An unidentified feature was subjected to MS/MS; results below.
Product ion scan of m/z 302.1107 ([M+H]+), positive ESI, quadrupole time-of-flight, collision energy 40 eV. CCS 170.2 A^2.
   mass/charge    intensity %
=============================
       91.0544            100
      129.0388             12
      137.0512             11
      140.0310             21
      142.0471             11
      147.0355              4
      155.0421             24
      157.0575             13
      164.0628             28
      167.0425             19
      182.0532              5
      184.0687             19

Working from [M+H]+: M = 302.1107 - 1.0073 = 301.1034 Da.
Tolerance 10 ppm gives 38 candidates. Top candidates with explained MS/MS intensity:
C13H14F3N3O2 -1.3 ppm, 100%
C16H13F2N3O +2.5 ppm, 100%
C14H18F2NO2P -3.0 ppm, 100%
C9H10F3N9 +7.6 ppm, 100%
C11H16FN5O2S +8.5 ppm, 100%
Fragment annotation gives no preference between C16H13F2N3O and C9H10F3N9; C16H13F2N3O is the formula (+2.5 ppm, RDBE 11).
Fragment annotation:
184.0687 C8H8F2N3+, loss of C8H6O
142.0471 C7H6F2N+, loss of C9H8N2O
140.0310 C7H4F2N+, loss of C9H10N2O
129.0388 C6H5F2N+, loss of C10H9N2O
91.0544 C7H7+, loss of C9H7F2N3O; benzyl/tropylium
Annotation: Fc1ccc(NCc2noc(Cc3ccccc3)n2)cc1F, C16H13F2N3O
